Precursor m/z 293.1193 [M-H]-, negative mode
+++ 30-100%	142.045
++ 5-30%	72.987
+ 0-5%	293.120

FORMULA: C12H18N6OS
SMILES: CCCc1nnc(NC(=O)Nc2cnn(CCC)c2)s1
INSTRUMENT: Bruker timsTOF Pro 2
COLLISION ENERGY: stepped 20/40/60 eV
CCS: 179.0
